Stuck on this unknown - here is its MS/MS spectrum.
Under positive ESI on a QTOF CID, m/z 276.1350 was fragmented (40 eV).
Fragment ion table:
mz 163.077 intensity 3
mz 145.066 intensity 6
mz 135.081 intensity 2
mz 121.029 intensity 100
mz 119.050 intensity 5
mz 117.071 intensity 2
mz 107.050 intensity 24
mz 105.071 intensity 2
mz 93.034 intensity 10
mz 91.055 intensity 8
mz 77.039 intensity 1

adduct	[M+H]+
formula	C14H17N3O3
name	N-(4-ethyl-1,2,5-oxadiazol-3-yl)-2-propoxybenzamide
smiles	CCCOc1ccccc1C(=O)Nc1nonc1CC
